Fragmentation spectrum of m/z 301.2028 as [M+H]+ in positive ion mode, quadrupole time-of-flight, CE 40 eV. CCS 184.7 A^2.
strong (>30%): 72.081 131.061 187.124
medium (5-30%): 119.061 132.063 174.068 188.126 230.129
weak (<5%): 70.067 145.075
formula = C17H24N4O
groups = tertiary amine, aniline nitrogen, benzene ring, piperidine
smiles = CC(c1nc(-c2ccc(N3CCCCC3)cc2)no1)N(C)C
